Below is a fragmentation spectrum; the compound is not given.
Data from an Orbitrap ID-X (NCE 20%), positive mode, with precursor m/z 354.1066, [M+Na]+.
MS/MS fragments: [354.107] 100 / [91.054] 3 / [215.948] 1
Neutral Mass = 331.1177
Precursor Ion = C11H20F3N3NaO3S+
Formula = C11H20F3N3O3S
Groups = amide, tertiary amine, sulfonamide, pyrrolidine, trifluoromethyl
Smiles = CCNC(=O)CN1CC(C(F)(F)F)C(S(=O)(=O)N(C)C)C1
